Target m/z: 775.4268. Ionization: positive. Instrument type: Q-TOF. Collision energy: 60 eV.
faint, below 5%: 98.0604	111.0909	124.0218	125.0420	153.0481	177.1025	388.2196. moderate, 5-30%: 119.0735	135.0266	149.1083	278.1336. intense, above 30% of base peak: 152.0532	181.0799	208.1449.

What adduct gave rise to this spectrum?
[2M+H]+
Anyone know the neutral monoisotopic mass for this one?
387.2093
Formula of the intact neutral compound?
C20H29N5OS
Groups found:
lactam; secondary amine; pyrazole; thiazole
Resolved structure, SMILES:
Cc1nn(C)c(C)c1C1C(CNCc2cnc(C3CCC3)s2)CC(=O)N1C
